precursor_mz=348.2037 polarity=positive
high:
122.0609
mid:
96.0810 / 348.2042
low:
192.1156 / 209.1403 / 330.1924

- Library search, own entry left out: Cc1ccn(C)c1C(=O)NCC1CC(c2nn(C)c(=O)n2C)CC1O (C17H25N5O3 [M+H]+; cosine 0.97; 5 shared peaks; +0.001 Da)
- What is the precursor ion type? [M+H]+
- Formula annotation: C17H25N5O3
- Enter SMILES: Cc1ccc(C(=O)NCC2CC(c3nn(C)c(=O)n3C)CC2O)n1C
- MS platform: Bruker timsTOF Pro 2
- CE: 20 eV
- CCS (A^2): 191.9
